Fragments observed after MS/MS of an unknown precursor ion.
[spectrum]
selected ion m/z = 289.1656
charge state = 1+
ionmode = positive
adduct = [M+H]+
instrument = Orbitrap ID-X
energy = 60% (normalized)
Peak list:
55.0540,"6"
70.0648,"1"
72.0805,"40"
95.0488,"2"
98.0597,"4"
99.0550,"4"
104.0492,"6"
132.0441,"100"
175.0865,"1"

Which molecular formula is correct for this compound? C15H20N4O2. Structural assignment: O=C1NCCN1Cc1ccccc1NC(=O)N1CCCC1.
